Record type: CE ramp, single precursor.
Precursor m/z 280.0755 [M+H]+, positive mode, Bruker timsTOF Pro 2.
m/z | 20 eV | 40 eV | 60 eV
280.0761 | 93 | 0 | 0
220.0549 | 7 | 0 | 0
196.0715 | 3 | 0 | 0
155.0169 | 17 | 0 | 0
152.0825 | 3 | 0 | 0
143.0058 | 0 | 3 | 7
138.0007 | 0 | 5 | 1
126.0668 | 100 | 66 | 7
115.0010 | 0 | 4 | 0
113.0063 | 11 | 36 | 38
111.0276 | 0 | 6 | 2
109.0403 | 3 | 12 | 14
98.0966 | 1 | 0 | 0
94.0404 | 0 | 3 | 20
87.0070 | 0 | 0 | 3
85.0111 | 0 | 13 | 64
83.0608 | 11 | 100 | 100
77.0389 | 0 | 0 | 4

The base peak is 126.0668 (C5H8N3O+) when the collision energy is low and 83.0608 (C4H7N2+) when it is high.
Candidate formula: C12H13N3O3S
What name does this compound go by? 3-[(1-methyl-1H-pyrazol-5-yl)formamido]-3-(thiophen-2-yl)propanoic acid
Compound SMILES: c1ccsc1C(CC(=O)O)NC(=O)c1ccnn1C
